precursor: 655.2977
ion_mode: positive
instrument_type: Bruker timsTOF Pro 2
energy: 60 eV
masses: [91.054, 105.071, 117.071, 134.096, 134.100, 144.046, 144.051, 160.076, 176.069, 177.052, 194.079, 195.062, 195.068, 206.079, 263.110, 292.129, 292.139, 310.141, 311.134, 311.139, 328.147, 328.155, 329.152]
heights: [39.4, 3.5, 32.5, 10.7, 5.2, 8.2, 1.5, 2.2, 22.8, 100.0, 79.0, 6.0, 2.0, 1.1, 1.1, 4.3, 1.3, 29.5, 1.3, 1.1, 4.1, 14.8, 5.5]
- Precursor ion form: [2M+H]+
- State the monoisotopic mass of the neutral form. 327.1444
- Based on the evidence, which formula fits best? C15H17N7O2
- Major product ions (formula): 194.079 C6H8N7O+; 177.052 C6H5N6O+; 91.054 C7H7+
- Putative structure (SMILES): Cc1nc(C(=O)NC(CO)Cc2ccccc2)nn1-c1nnc[nH]1
